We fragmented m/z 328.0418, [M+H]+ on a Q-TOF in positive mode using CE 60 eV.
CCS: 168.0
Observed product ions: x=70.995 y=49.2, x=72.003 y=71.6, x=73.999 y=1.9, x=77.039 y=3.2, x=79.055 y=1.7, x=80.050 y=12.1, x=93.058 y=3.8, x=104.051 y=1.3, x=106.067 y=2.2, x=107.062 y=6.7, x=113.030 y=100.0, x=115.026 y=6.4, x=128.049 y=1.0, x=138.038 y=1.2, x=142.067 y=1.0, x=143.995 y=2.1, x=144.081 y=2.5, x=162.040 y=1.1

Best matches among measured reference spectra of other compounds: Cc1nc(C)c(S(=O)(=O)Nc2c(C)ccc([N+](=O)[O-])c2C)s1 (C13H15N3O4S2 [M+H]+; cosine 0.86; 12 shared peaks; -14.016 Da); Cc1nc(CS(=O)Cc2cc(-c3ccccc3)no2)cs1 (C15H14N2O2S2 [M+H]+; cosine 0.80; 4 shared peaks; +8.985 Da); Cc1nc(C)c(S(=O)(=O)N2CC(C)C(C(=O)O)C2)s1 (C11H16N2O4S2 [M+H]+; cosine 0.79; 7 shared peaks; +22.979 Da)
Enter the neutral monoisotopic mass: 327.0347
What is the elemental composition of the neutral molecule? C12H13N3O4S2
Which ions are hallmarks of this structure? 77.039 = phenyl
Elucidated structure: Cc1nc(C)c(S(=O)(=O)Nc2cccc([N+](=O)[O-])c2C)s1
